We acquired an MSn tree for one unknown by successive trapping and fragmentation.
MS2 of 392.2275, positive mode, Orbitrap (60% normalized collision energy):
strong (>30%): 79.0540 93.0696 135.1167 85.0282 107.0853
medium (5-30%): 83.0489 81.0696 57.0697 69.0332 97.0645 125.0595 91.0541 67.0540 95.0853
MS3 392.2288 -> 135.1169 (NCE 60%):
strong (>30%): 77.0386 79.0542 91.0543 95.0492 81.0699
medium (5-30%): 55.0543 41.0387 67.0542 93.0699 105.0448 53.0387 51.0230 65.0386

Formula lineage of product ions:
C18H34NO8+ -(C8H19NO8)-> C10H15+
ADDUCT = [M+NH4]+
FORMULA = C18H30O8
CLASS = Fatty acyl glycosides
NP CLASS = Fatty acids; Octadecanoids
SMILES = CCC=CCC1C(CC(=O)O)CCC1OC1OC(CO)C(O)C(O)C1O
REPORTED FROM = Perilla frutescens
